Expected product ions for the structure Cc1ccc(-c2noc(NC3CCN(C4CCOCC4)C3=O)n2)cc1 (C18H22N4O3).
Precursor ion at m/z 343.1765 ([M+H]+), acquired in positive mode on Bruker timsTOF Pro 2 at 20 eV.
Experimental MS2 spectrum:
ions = {85.065: (4, "C5H9O+"), 127.051: 10, 133.077: (30, "C8H9N2+"), 159.056: (19, "C9H7N2O+"), 211.108: 100, 300.170: (4, "C17H22N3O2+"), 343.176: (8, "C18H23N4O3+")}
